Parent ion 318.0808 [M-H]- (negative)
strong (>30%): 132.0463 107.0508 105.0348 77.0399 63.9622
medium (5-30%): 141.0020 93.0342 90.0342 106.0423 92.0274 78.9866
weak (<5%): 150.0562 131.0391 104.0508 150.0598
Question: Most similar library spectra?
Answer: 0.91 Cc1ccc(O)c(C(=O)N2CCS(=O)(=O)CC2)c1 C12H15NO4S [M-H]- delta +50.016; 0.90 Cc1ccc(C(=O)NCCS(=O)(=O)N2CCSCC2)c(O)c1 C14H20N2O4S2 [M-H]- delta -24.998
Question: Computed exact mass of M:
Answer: 319.0878
Question: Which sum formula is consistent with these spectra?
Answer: C16H17NO4S
Question: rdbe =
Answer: 9
Question: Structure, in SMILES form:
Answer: Cc1ccc(C(=O)NCCS(=O)(=O)c2ccccc2)c(O)c1
Question: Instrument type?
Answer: Bruker timsTOF Pro 2
Question: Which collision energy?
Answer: 60 eV
Question: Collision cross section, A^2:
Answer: 165.6
